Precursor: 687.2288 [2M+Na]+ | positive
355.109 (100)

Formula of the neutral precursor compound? C17H20N2O3S. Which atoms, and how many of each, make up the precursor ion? C34H40N4NaO6S2+. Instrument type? Bruker timsTOF Pro 2. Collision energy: 20 eV. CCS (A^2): 252.4.
